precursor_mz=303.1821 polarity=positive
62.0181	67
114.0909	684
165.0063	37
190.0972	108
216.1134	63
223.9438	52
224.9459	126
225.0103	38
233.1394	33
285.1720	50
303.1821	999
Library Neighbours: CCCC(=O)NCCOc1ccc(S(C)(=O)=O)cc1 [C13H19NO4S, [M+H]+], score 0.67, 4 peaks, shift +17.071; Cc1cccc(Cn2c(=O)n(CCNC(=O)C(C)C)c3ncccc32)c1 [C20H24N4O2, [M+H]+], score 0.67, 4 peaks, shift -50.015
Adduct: [M+H]+
Formula: C16H22N4O2
Fragments: 285.1720 C16H21N4O+, 233.1394 C12H17N4O+, 216.1134 C12H14N3O+, 190.0972 C10H12N3O+, 114.0909 C6H12NO+
Smiles: CCn1c(=O)c(NCCNC(=O)C(C)C)nc2ccccc21
Instrument: Orbitrap ID-X
Collision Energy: NCE 20
